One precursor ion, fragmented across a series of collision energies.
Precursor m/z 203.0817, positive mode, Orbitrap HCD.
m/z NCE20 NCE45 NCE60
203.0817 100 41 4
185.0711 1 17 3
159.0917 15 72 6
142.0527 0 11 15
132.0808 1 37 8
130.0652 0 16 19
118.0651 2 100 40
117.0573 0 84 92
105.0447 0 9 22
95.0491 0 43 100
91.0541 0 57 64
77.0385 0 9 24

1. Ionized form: [M+H]+
2. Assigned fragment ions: 185.0711 C11H9N2O+; 159.0917 C10H11N2+; 142.0527 C9H6N2+; 77.0385 C6H5+
3. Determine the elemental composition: C11H10N2O2
4. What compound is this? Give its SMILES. Cc1c(C(=O)O)cnn1-c1ccccc1
